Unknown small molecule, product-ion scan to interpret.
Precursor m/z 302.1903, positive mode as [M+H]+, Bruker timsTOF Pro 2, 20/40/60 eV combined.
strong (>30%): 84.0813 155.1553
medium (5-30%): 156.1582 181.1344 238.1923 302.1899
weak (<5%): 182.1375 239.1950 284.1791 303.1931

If [M+H]+ is correct, the neutral compound is 302.1903 - 1.0073 = 301.1830 Da.
Accurate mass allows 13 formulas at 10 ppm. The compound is C14H27N3O2S (+2.1 ppm, 3 rings plus double bonds).
Proposed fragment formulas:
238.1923 C13H24N3O+, loss of CH4OS
181.1344 C10H17N2O+, loss of C4H11NOS
155.1553 C9H19N2+, loss of C5H9NO2S
84.0813 C5H10N+, loss of C9H18N2O2S
Candidate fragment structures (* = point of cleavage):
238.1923 *CC(C)NC(=O)N1CCC(CN2CCCC2)C1
181.1344 *C(=O)N1CCC(CN2CCCC2)C1
155.1553 *N1CCC(CN2CCCC2)C1
84.0813 *CN1CCCC1
Top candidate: N-(1-methanesulfinylpropan-2-yl)-3-[(pyrrolidin-1-yl)methyl]pyrrolidine-1-carboxamide, C14H27N3O2S, SMILES CC(CS(C)=O)NC(=O)N1CCC(CN2CCCC2)C1
